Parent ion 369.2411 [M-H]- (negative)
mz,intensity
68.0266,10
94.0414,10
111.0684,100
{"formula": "C20H30N6O", "smiles": "CCC1(CNC(=O)NC(C)c2nc[nH]n2)CCN(Cc2ccccc2)CC1", "instrument": "Bruker timsTOF Pro 2", "collision_energy": "60 eV", "ccs": "198.8"}
